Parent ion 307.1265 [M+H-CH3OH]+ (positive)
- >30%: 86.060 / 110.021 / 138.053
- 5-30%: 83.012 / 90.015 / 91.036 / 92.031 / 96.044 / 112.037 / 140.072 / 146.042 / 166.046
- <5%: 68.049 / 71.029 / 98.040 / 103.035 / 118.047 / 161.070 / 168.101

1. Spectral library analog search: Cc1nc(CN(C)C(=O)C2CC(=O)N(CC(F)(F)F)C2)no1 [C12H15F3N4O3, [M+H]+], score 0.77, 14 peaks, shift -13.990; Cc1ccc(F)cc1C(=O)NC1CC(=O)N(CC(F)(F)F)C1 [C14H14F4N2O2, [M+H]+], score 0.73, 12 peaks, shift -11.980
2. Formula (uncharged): C14H21F3N2O4
3. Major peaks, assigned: 138.053 C5H7F3N+, 112.037 C3H5F3N+, 110.021 C3H3F3N+, 96.044 C5H6NO+, 92.031 C3H4F2N+, 90.015 C3H2F2N+, 86.060 C4H8NO+, 83.012 C2H2F3+
4. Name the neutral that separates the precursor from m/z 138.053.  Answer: C8H11NO3
5. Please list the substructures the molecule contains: amide, lactam, methoxy, morpholine, trifluoromethyl
6. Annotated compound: 4-[3-(2-methoxyethyl)morpholine-4-carbonyl]-1-(2,2,2-trifluoroethyl)pyrrolidin-2-one
7. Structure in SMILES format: COCCC1COCCN1C(=O)C1CC(=O)N(CC(F)(F)F)C1
8. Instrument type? Bruker timsTOF Pro 2
9. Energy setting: 60 eV
10. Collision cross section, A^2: 160.7
